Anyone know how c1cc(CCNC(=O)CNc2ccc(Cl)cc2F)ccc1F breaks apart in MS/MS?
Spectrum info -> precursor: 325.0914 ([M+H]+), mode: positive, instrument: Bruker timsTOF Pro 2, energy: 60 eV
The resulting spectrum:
big peaks (>30%): 102.0341 [C7H4N+],103.0546 [C8H7+],111.0000 [C6H4Cl+],123.0609 [C8H8F+],158.0171 [C7H6ClFN+] | mid-size peaks (5-30%): 74.0153 [C6H2+],75.0229 [C6H3+],77.0385 [C6H5+],95.0296 [C6H4F+],122.0403 [C7H5FN+],123.0479 [C7H6FN+],129.9984 [C6H4ClF+],138.0106 [C7H5ClN+]
Collision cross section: 172.6
